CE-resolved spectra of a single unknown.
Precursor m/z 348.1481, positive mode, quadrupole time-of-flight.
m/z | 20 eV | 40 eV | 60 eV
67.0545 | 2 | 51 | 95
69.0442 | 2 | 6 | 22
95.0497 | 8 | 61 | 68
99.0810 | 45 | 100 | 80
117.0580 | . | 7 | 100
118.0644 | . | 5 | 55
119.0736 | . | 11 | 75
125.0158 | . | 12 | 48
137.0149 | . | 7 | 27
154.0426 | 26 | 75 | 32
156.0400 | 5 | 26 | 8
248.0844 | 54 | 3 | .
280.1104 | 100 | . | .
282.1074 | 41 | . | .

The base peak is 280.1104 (C15H19ClNO2+) when the collision energy is low and 117.0580 (C8H7N+) when it is high.
adduct: [M+H]+
fragments: 280.1104 C15H19ClNO2+; 248.0844 C14H15ClNO+; 154.0426 C8H9ClN+; 137.0149 C8H6Cl+; 125.0158 C7H6Cl+; 119.0736 C8H9N+; 118.0644 C8H8N+; 117.0580 C8H7N+
formula: C18H22ClN3O2
smiles: COC1(C(=O)NCC(c2ccc(Cl)cc2)n2ccnc2)CCCC1
